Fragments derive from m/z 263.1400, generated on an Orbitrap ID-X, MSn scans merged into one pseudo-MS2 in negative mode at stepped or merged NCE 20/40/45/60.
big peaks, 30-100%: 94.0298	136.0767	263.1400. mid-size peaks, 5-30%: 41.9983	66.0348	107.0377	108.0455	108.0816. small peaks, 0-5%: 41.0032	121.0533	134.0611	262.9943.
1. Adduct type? [M-H]-
2. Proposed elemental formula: C14H20N2O3
3. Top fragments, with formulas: 136.0767 C8H10NO-; 108.0455 C6H6NO-; 94.0298 C5H4NO-; 66.0348 C4H4N-; 41.9983 CNO-
4. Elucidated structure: CC(C)c1cc(C(=O)NC2(C)CCOC2)cc(=O)[nH]1
